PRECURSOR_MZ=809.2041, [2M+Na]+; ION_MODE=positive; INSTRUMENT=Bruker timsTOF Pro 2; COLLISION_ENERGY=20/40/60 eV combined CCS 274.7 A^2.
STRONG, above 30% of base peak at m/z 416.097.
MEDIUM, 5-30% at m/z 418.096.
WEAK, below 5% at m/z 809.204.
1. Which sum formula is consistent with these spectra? C19H23NO4S2
